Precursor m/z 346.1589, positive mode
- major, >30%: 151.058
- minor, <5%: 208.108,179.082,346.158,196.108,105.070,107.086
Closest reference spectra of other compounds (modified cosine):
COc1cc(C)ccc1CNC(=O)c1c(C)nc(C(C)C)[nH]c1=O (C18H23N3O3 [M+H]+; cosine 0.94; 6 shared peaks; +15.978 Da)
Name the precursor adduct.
[M+H]+
Neutral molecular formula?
C18H23N3O2S
Best-matching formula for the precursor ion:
C18H24N3O2S+
Major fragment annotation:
151.058 C9H11S+
Translate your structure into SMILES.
CSc1cc(C)ccc1CNC(=O)c1c(C)nc(C(C)C)[nH]c1=O
Instrument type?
Bruker timsTOF Pro 2
Energy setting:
20 eV
Collision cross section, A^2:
189.6
